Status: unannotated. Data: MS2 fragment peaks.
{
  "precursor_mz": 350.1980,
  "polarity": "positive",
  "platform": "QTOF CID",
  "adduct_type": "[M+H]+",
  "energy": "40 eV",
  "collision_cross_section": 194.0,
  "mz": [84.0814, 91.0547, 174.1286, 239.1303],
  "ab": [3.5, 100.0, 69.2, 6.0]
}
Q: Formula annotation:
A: C20H23N5O
Q: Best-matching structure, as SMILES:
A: c1ccc(CN2CCCCC2C(=O)Nc2ccc3nc(C)nn3c2)cc1
